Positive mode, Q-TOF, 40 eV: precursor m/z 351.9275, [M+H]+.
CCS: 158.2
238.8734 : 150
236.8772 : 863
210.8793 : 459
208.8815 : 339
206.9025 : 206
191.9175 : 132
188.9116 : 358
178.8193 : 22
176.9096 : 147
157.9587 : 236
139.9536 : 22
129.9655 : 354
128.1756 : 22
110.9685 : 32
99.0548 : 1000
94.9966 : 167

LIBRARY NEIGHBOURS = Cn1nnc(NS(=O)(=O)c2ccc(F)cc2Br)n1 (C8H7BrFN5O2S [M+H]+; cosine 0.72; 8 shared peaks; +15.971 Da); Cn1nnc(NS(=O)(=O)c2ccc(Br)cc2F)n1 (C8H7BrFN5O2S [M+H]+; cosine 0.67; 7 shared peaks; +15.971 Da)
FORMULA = C8H7BrClN5O2S
FRAGMENTS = 129.9655 C5H3ClS+
SMILES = Cn1nnc(NS(=O)(=O)c2c(Cl)cccc2Br)n1
NAME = 2-bromo-6-chloro-N-(2-methyl-2H-1,2,3,4-tetrazol-5-yl)benzene-1-sulfonamide
